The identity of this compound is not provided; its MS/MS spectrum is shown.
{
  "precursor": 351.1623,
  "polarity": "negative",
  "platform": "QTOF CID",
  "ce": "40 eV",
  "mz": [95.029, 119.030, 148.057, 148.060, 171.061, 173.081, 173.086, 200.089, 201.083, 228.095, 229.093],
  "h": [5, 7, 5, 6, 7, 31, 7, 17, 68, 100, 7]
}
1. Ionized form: [M-H]-
2. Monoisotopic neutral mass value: 352.1699
3. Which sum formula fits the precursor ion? C20H20FN4O-
4. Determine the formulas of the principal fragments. 228.095 C13H11FN3-, 201.083 C12H10FN2-, 200.089 C13H11FN-
5. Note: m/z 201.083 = C12H10FN2-
6. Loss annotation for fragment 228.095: C7H9NO
7. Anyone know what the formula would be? C20H21FN4O
8. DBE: 12
9. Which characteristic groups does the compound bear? urea, benzene ring, aryl fluoride
10. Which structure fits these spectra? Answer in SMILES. O=C(NC1CC=CCC1)N1CCc2nnc(-c3cccc(F)c3)cc2C1
